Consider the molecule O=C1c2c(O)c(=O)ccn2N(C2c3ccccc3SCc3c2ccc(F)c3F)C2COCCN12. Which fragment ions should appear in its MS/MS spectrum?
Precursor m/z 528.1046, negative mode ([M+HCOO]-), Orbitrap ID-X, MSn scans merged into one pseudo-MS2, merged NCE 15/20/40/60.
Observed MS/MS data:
235.0590 (100), 177.0174 (74), 106.0171 (51), 179.0456 (46), 41.9983 (17), 167.0456 (16), 234.0512 (14), 197.0561 (12), 134.0119 (12), 109.0166 (11), 190.0616 (11), 81.0218 (11), 178.0378 (10), 110.0245 (9), 65.9983 (7), 123.0560 (6)
